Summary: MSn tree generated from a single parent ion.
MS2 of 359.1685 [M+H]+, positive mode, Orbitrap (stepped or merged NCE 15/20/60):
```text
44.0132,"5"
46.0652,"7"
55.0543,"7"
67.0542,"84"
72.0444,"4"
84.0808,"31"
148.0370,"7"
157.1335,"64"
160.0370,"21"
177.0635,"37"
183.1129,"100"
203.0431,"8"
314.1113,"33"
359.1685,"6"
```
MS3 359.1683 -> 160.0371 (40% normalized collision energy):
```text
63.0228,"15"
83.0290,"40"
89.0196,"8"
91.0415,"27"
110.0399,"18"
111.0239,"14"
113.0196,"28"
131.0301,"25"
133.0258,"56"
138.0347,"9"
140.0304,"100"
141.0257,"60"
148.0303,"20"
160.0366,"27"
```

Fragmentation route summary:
C16H22F3N4O2+ -(C9H17N3O2)-> C7H5F3N+
- Which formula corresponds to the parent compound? C16H21F3N4O2
- Tentative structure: CCNC(=O)C1(CNC(=O)NCc2cnccc2C(F)(F)F)CCC1
